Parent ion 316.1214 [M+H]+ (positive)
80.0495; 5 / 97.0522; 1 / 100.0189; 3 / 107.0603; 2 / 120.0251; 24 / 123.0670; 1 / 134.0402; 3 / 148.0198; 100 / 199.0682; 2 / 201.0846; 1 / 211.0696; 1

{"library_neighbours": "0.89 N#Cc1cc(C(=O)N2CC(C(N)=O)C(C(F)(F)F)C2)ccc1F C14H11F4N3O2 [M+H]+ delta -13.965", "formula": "C15H14FN5O2", "precursor_ion": "C15H15FN5O2+", "fragments": "148.0198 C8H3FNO+; 120.0251 C7H3FN+; 80.0495 C5H6N+", "groups": "amide; methoxy; nitrile; benzene ring; pyrrolidine; aryl fluoride", "smiles": "COC1CN(C(=O)c2ccc(F)c(C#N)c2)CC1c1c[nH]nn1", "instrument": "Bruker timsTOF Pro 2", "collision_energy": "40 eV", "ccs": "175.8"}
